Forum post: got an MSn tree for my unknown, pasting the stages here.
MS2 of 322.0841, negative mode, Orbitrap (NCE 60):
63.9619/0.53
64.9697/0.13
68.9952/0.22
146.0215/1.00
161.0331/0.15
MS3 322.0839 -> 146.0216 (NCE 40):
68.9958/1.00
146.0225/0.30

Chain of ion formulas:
C12H15F3N3O2S- -(C6H12N2O2S)-> C6H3F3N-
Question: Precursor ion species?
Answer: [M-H]-
Question: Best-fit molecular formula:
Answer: C12H16F3N3O2S
Question: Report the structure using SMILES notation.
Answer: CN1CCC(NS(=O)(=O)c2cccnc2C(F)(F)F)CC1
